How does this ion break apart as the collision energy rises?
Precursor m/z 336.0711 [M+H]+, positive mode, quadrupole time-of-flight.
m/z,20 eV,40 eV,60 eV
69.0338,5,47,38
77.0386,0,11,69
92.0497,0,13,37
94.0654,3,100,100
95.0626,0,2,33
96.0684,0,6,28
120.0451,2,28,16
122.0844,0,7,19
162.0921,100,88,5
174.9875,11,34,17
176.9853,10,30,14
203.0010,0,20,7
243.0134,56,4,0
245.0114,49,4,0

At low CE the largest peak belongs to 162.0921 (C10H12NO+); by high CE, 94.0654 (C6H8N+) is largest.
{"fragments": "243.0134 C9H12BrN2O+; 174.9875 C5H8BrN2+; 162.0921 C10H12NO+; 122.0844 C7H10N2+; 120.0451 C7H6NO+; 96.0684 C5H8N2+; 95.0626 C5H7N2+; 94.0654 C6H8N+", "formula": "C15H18BrN3O", "smiles": "Cc1nn(C(C)CC(=O)Nc2ccccc2)c(C)c1Br"}
